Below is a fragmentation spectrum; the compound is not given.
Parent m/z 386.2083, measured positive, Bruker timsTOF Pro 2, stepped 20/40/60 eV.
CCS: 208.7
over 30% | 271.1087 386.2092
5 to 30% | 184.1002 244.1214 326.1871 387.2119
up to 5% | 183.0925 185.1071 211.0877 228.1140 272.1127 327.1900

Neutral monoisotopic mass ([M+H]+): 386.2083 - 1.0073 = 385.2010 Da
Exam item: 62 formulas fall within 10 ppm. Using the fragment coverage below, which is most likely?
C17H34F2NO2PS -1.5 ppm, 80%
C19H32NO5P -2.0 ppm, 79%
C21H27N3O4 +2.3 ppm, 83%
C20H32ClNO4 -2.5 ppm, 79%
C19H24FN7O -4.2 ppm, 82%
C21H27N3O4 is favoured by the fragmentation data (+2.3 ppm; RDBE 10).
What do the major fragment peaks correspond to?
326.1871 C19H24N3O2+, loss of acetic acid (C2H4O2)
271.1087 C15H15N2O3+, loss of C6H13NO
244.1214 C14H16N2O2+, loss of C7H12NO2
228.1140 C13H14N3O+, loss of C8H14O3
184.1002 C12H12N2+, loss of C9H16NO4
Bond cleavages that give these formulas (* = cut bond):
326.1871 *Cc1c(C)nn(-c2ccc(C(=O)NC(C)C3CCCO3)cc2)c1C
271.1087 *C(=O)c1ccc(-n2nc(C)c(CCC(=O)O)c2C)cc1
244.1214 *c1ccc(-n2nc(C)c(CCC(=O)O)c2C)cc1
228.1140 *Cc1c(C)nn(-c2ccc(C(=O)N*)cc2)c1C
The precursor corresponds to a C21H27N3O4 species with structure Cc1nn(-c2ccc(C(=O)NC(C)C3CCCO3)cc2)c(C)c1CCC(=O)O.
Why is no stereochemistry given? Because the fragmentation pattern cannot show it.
